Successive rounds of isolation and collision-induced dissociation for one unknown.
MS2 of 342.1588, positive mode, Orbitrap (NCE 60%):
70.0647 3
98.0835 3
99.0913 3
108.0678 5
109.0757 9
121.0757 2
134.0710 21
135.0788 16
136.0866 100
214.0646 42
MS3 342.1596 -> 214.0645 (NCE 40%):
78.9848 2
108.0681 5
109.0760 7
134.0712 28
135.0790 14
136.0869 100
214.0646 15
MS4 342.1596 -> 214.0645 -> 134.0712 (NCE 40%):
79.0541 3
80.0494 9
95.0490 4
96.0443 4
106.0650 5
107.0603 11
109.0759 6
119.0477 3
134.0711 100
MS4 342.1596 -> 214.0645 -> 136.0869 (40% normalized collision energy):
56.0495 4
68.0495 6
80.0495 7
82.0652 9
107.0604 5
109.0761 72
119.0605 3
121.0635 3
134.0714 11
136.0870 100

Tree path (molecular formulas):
C14H24N5O3S+ -(C6H12N2O)-> C8H12N3O2S+ -(CH4O2S)-> C7H8N3+
C14H24N5O3S+ -(C6H12N2O)-> C8H12N3O2S+ -(CH2O2S)-> C7H10N3+
Q: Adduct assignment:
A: [M+H]+
Q: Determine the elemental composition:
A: C14H23N5O3S
Q: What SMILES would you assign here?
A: CN1CCN(C(=O)C2c3cnn(C)c3CCN2S(C)(=O)=O)CC1
